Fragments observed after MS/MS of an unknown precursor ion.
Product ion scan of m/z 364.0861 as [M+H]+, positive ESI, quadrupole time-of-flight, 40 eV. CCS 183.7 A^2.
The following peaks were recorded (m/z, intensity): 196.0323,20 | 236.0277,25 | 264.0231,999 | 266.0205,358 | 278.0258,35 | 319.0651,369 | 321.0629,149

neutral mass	363.0786
formula	C17H15ClFN3O3
rdbe	11
smiles	NC(=O)C1(NC(=O)c2cn(C3CC3)c3cc(Cl)c(F)cc3c2=O)CC1
